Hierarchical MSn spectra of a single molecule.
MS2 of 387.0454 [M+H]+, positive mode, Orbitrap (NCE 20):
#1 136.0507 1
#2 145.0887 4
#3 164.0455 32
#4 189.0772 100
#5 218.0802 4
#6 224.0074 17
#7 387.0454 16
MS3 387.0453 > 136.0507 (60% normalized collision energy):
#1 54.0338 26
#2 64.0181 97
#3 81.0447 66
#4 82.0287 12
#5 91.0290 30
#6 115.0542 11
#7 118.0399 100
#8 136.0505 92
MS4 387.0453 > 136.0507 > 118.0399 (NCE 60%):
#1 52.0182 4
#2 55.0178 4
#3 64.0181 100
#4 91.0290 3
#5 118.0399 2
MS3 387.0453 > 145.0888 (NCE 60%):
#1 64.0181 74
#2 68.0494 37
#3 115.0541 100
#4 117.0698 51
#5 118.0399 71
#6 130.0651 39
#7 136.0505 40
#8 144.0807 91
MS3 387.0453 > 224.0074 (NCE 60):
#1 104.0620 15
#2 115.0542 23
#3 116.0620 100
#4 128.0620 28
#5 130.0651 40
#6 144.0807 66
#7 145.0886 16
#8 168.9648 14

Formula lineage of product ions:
C17H16BrN4O2+ -(C7H5BrN3O2)-> C10H11N+
C17H16BrN4O2+ -(C7H5N3O2)-> C10H11BrN+
formula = C17H15BrN4O2
smiles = O=C(c1ccc2[nH]cnc2n1)N1CCOC(c2ccc(Br)cc2)C1
